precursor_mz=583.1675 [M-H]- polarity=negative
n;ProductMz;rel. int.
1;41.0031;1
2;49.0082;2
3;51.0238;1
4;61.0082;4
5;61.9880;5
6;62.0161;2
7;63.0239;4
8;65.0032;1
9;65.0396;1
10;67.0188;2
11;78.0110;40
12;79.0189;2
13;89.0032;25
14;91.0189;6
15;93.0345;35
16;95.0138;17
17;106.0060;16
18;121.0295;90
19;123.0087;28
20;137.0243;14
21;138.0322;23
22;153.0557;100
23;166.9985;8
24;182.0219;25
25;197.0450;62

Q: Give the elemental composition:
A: C26H32O15
Q: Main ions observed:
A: 197.0450 C9H9O5-, 182.0219 C8H6O5-, 153.0557 C8H9O3-, 123.0087 C6H3O3-, 121.0295 C7H5O2-, 93.0345 C6H5O-, 89.0032 C6HO-, 78.0110 C5H2O-
Q: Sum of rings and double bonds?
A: 11
Q: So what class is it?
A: Tannins / Hydrolyzable tannins
Q: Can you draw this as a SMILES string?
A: C1(OC2OCC(O)(COC(=O)c3cc(OC)c(O)c(OC)c3)C2O)C(Oc2ccc(O)cc2)OC(CO)C(O)C1O
Q: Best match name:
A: Seguinoside F
Q: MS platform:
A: Orbitrap ID-X, MSn scans merged into one pseudo-MS2
Q: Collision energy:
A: stepped or merged NCE 20/30/40/60
